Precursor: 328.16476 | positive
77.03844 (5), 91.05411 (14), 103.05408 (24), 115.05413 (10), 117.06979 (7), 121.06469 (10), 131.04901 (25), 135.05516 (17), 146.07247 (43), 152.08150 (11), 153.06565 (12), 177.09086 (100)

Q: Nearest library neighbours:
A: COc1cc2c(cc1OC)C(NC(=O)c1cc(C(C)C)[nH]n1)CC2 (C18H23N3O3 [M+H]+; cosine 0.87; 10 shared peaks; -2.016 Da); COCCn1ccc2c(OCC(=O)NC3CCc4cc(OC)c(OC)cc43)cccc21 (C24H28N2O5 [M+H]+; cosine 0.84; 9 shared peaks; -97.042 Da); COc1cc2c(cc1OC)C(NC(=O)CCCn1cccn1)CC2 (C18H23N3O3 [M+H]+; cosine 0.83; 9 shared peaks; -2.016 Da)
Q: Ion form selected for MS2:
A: [M+H]+
Q: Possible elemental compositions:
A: C15H25ClF3NO (-0.6 ppm), C18H21N3O3 (-2.5 ppm), C18H24ClF2N (+2.9 ppm); 18 CHNOPSFCl formulas within 5 ppm
Q: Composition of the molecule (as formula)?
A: C18H21N3O3
Q: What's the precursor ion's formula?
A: C18H22N3O3+
Q: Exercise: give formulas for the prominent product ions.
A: 177.09086 C11H13O2+, 152.08150 C7H10N3O+, 146.07247 C10H10O+, 135.05516 C7H7N2O+, 131.04901 C9H7O+, 115.05413 C9H7+, 103.05408 C8H7+, 91.05411 C7H7+
Q: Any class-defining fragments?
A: 121.06469 = methoxybenzyl; 91.05411 = benzyl/tropylium; 77.03844 = phenyl
Q: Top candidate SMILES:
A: COc1cc2c(cc1OC)C(NC(=O)c1n[nH]c3c1CCC3)CC2
Q: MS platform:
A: Orbitrap ID-X, MSn scans merged into one pseudo-MS2
Q: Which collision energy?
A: stepped or merged NCE 15/20/40/60
